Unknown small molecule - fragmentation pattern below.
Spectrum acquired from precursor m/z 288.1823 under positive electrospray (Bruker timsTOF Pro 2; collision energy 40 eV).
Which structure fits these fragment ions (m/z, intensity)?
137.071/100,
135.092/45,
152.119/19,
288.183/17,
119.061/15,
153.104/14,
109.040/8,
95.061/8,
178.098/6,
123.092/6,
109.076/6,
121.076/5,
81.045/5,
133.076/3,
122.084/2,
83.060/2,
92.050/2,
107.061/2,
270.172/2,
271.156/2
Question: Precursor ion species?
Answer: [M+H]+
Question: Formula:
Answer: C15H21N5O
Question: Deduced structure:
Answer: CCCc1[nH]ncc1C(=O)NCC1CCc2nccn2C1
